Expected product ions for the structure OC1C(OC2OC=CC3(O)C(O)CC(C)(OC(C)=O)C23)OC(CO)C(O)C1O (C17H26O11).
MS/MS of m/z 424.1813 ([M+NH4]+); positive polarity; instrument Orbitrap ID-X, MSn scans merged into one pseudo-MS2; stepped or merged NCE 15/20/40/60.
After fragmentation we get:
over 30%: [77.039 [C6H5+] 91.054 [C7H7+] 93.070 [C7H9+] 121.065 [C8H9O+] 149.060 [C9H9O2+] 167.070 [C9H11O3+]]
5 to 30%: [43.018 [C2H3O+] 51.023 [C4H3+] 53.039 [C4H5+] 65.039 [C5H5+] 79.054 [C6H7+] 81.033 [C5H5O+] 95.049 [C6H7O+] 107.049 [C7H7O+]]
up to 5%: [78.046 [C6H6+] 103.054 [C8H7+] 209.082 [C11H13O4+] 329.125 [C15H21O8+]]
